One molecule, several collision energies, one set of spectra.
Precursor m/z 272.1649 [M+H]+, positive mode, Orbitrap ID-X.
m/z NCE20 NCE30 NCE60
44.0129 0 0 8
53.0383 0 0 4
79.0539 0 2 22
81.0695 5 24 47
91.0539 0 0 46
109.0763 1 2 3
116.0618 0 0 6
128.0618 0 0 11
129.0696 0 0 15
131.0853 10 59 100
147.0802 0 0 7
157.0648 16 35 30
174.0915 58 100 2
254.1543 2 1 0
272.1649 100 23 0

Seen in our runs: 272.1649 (C17H22NO2+) tops the low-energy scan, 131.0853 (C10H11+) tops the high-energy scan.
1. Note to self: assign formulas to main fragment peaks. 174.0915 C11H12NO+; 157.0648 C11H9O+; 131.0853 C10H11+; 129.0696 C10H9+; 128.0618 C10H8+; 91.0539 C7H7+; 81.0695 C6H9+; 79.0539 C6H7+
2. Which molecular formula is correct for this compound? C17H21NO2
3. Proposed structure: O=C(NC1CCC(O)CC1)c1ccc2c(c1)CCC=C2
4. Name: N-[(1r,4r)-4-hydroxycyclohexyl]-7,8-dihydronaphthalene-2-carboxamide
